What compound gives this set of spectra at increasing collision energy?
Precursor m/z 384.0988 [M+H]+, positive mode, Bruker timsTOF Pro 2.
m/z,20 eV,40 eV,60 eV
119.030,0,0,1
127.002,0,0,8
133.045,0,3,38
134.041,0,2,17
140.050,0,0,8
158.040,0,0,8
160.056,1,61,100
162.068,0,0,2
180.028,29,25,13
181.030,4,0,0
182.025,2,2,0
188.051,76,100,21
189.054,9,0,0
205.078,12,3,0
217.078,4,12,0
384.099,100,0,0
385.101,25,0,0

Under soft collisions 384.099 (C20H16F2N3OS+) leads; under hard collisions 160.056 (C10H7FN+) leads.
{"formula": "C20H15F2N3OS", "smiles": "c1c(F)ccc2sc(CCNC(=O)c3cc4ccc(F)cc4nc3C)nc12", "name": "7-fluoro-N-[2-(5-fluoro-1,3-benzothiazol-2-yl)ethyl]-2-methylquinoline-3-carboxamide"}
